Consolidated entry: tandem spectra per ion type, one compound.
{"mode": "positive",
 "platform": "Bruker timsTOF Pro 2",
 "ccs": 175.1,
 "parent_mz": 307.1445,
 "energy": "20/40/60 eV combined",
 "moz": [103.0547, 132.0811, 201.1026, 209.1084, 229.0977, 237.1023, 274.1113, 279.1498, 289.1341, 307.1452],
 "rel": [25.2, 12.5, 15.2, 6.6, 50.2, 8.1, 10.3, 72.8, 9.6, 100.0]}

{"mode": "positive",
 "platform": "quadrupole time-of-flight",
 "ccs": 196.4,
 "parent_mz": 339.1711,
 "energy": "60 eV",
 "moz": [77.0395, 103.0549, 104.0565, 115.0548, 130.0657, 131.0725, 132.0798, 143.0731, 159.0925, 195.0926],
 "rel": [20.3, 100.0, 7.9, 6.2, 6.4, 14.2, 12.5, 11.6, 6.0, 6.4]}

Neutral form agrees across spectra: 338.1634 from 307.1445 as [M+H-CH3OH]+, 338.1638 from 339.1711 as [M+H]+.
State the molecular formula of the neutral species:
C20H22N2O3
What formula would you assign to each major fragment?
from the [M+H]+ precursor, 143.0731 C10H9N+, 132.0798 C9H10N+, 131.0725 C9H9N+, 103.0549 C8H7+, 77.0395 C6H5+
2D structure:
COC(C)(C(=O)Nc1ccc2c(c1)CCCC(=O)N2)c1ccccc1
